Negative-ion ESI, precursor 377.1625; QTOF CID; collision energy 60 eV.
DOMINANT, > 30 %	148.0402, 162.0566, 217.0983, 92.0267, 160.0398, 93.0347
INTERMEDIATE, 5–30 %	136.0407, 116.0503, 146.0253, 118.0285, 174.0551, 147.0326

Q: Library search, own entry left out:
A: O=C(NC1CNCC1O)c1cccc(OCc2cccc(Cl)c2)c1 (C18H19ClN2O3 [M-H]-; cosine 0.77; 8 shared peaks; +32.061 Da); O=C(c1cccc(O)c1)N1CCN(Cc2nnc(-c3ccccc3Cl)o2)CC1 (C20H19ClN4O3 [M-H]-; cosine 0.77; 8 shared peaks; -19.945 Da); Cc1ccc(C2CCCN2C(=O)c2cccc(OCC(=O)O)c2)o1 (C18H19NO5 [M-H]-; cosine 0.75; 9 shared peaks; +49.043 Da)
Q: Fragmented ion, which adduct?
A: [M-H]-
Q: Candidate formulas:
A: C10H27FN6O6S (+0.3 ppm), C21H22N4O3 (+1.5 ppm), C13H27ClN8OS (-5.1 ppm), C16H28FN2O5P (-5.8 ppm); 89 CHNOPSFCl formulas within 10 ppm
Q: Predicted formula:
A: C21H22N4O3
Q: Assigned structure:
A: Cc1ccccc1-c1nnc(CN2CCN(C(=O)c3cccc(O)c3)CC2)o1
